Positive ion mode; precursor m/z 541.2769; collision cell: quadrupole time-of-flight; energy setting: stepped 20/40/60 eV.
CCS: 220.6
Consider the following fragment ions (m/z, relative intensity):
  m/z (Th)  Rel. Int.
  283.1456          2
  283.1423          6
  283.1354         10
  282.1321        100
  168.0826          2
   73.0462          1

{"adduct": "[2M+Na]+", "formula": "C13H17N5O", "rdbe": "8", "smiles": "C1(c2ccn[nH]2)CCCN(C(=O)c2cn[nH]c2C)C1"}
